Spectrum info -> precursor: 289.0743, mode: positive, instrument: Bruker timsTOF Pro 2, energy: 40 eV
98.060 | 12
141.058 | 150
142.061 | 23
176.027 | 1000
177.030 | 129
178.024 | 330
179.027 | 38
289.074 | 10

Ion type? [M+H]+
Which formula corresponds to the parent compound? C15H13ClN2O2
Putative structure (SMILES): CC1CC(=O)N(Cc2ccc(Cl)c3cccnc23)C1=O
